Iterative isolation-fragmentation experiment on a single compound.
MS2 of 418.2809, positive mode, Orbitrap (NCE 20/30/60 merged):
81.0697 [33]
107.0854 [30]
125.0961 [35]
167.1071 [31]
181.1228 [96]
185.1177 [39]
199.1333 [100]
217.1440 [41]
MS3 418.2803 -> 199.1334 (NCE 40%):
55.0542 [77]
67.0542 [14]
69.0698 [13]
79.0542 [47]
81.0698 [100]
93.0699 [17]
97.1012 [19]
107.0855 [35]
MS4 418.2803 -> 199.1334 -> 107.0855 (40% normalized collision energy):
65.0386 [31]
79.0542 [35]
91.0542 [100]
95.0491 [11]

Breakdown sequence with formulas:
C21H40NO7+ -(C10H21NO4)-> C11H19O3+ -(C3H8O3)-> C8H11+
ADDUCT	[M+NH4]+
FORMULA	C21H36O7
CLASS	Dicarboxylic acids and derivatives
NAME	Bonactin
SMILES	CCC(O)CC1CCC(C(C)C(=O)OC(C)CC2CCC(C(C)C(=O)O)O2)O1
